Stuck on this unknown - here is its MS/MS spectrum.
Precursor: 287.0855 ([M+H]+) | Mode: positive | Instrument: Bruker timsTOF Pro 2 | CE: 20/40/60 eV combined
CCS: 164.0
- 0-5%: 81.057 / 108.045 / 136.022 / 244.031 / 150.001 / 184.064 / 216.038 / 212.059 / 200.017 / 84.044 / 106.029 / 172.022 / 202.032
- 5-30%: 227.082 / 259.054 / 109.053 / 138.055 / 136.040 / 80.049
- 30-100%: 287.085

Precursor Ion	C15H15N2O2S+
Fragments	259.054 C13H11N2O2S+; 227.082 C13H11N2O2+; 138.055 C7H8NO2+; 136.040 C7H6NO2+; 109.053 C6H7NO+
Neutral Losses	C2H4 (ethylene) to 259.054
Formula	C15H14N2O2S
Rdbe	10
Groups	amide; thioether; benzene ring; pyridine
Smiles	Cn1cc(C(=O)N2CCSc3ccccc32)ccc1=O
